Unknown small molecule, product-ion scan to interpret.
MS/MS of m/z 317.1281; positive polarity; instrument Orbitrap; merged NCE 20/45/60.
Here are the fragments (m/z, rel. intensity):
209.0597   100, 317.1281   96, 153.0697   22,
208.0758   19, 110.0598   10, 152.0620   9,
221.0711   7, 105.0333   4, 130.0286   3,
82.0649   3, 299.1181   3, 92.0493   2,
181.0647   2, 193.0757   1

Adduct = [M+H]+
Formula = C20H16N2O2
Smiles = O=C(NCc1cccnc1)c1ccccc1C(=O)c1ccccc1
